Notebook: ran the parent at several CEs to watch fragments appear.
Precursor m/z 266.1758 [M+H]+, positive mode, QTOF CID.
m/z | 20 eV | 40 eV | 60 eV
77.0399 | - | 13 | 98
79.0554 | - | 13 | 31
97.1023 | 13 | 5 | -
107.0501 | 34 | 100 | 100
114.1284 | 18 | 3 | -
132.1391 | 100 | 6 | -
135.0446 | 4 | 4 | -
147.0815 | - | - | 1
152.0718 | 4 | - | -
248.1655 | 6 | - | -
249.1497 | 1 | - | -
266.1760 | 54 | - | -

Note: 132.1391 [C7H18NO+] is the top peak at low CE, replaced by 107.0501 [C7H7O+] once the energy is high.
{"fragments": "132.1391 C7H18NO+, 114.1284 C7H16N+, 107.0501 C7H7O+, 97.1023 C7H13+, 79.0554 C6H7+, 77.0399 C6H5+", "formula": "C15H23NO3", "smiles": "CC(C)(C)CC(CO)NC(=O)Cc1ccccc1O"}
